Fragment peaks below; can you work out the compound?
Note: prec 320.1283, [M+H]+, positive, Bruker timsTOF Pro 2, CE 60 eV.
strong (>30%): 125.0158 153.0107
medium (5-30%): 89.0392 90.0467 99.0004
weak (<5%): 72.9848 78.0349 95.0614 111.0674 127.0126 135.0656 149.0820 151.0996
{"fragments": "153.0107 C8H6ClO+; 125.0158 C7H6Cl+; 89.0392 C7H5+", "formula": "C15H18ClN5O", "groups": "amide; aniline nitrogen; benzene ring; pyrrolidine; aryl chloride", "smiles": "Cc1ccc(C(=O)N2CCCC2c2nc(N)n(C)n2)c(Cl)c1"}
